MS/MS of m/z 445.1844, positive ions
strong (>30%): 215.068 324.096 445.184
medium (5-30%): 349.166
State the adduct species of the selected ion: [M+H]+
Which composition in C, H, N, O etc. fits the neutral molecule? C23H23F3N4O2
Fragment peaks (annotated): 349.166 C20H21N4O2+; 324.096 C15H13F3N3O2+; 215.068 C11H10F3O+
Structure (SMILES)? COc1ccc(C2CC(C(F)(F)F)n3ncc(C(=O)NCCc4ccccc4)c3N2)cc1
Which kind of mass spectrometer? Orbitrap ID-X
CE: NCE 20
